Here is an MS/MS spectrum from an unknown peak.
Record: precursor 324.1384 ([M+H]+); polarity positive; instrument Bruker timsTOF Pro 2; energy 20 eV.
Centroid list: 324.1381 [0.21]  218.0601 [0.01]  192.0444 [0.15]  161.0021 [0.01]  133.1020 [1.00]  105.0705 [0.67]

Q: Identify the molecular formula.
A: C15H21N3O3S
Q: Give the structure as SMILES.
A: Cc1ccc(CC(C)N(C)S(=O)(=O)c2c(N)noc2C)cc1
